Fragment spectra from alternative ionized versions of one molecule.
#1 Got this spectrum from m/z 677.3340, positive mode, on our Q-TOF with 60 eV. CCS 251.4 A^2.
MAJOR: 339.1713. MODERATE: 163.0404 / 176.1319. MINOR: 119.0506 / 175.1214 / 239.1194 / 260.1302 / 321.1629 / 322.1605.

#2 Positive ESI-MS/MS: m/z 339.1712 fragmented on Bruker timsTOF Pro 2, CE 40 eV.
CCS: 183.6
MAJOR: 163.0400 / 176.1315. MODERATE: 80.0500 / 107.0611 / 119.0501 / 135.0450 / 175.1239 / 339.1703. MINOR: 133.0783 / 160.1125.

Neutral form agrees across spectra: 338.1634 from 677.3340 as [2M+H]+; 338.1639 from 339.1712 as [M+H]+.
formula: C20H22N2O3
fragments: from the [M+H]+ precursor, 176.1315 C11H16N2+; 175.1239 C11H15N2+; 163.0400 C9H7O3+; 119.0501 C8H7O+; 80.0500 C5H6N+
smiles: C1CCCC(c2ccncc2)N(C(=O)c2cccc(CC(=O)O)c2)C1
